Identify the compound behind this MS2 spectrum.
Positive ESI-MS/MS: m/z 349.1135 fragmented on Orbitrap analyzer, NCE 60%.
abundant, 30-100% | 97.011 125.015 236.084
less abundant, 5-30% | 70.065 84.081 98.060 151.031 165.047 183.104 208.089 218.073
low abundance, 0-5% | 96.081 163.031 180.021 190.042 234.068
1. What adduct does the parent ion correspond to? [M+H]+
2. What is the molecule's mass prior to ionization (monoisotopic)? 348.1063
3. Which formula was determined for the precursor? C18H22ClN2OS+
4. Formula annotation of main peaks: 236.084 C13H15ClNO+, 125.015 C7H6Cl+, 97.011 C5H5S+
5. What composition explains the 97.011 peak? C5H5S+
6. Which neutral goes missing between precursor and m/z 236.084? C5H7NS
7. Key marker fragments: 125.015 = chlorobenzyl
8. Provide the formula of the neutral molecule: C18H21ClN2OS
9. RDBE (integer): 9
10. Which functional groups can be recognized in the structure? urea, benzene ring, thiophene, aryl chloride
11. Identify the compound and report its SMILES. O=C(NCc1cccs1)N1CCCCC(c2ccc(Cl)cc2)C1
